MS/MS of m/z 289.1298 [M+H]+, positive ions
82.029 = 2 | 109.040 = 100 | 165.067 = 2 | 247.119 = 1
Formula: C14H16N4O3
Precursor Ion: C14H17N4O3+
Fragments: 109.040 C5H5N2O+
Smiles: COc1ccc(NC(C)=O)cc1NC(=O)c1cnn(C)c1
Instrument: Bruker timsTOF Pro 2
Collision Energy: stepped 20/40/60 eV
Ccs: 166.8
